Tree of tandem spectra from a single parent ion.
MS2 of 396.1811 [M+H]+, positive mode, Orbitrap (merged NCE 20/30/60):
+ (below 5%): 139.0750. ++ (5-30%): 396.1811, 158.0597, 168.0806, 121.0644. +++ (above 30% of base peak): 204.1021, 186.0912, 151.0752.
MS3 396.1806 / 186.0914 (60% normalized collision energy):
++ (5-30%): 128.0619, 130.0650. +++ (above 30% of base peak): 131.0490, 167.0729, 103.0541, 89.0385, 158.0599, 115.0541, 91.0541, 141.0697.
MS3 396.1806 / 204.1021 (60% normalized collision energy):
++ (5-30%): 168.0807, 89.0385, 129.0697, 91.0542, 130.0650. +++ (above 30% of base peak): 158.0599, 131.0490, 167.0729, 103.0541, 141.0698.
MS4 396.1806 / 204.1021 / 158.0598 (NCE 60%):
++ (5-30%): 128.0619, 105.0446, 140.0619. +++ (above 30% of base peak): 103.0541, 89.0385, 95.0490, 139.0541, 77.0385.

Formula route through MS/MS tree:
C23H26NO5+, minus C11H14O4 gives C12H12NO+
C23H26NO5+, minus C11H12O3 gives C12H14NO2+, minus C2H6O gives C10H8NO+
formula: C23H25NO5
smiles: COc1ccc(CCC(=O)N2CCCC3(C2)OC(=O)c2ccccc23)c(OC)c1
